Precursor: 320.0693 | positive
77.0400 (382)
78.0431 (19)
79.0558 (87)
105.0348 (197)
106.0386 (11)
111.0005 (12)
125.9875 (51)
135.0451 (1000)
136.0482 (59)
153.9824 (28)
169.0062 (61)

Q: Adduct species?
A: [M+H]+
Q: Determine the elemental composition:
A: C16H14ClNO4
Q: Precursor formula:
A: C16H15ClNO4+
Q: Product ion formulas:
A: 169.0062 C8H6ClO2+; 135.0451 C8H7O2+; 125.9875 C6H3ClO+; 105.0348 C7H5O+; 79.0558 C6H7+; 77.0400 C6H5+
Q: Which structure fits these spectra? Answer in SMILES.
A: COc1cccc(Cl)c1C(=O)NCc1ccc2c(c1)OCO2
Q: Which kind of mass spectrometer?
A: Bruker timsTOF Pro 2
Q: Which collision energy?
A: 60 eV
Q: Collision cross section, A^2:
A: 170.4
